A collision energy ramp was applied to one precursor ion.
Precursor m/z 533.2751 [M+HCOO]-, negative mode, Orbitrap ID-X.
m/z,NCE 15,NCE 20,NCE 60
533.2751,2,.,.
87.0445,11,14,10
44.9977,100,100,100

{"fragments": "87.0445 C4H7O2-; 44.9977 CHO2-", "formula": "C28H40O7", "smiles": "CCCC(=O)OC1(C(=O)COC(=O)CC)CCC2C3CCC4=CC(=O)CCC4(C)C3C(O)CC21C", "name": "Hydrocortisone buteprate"}
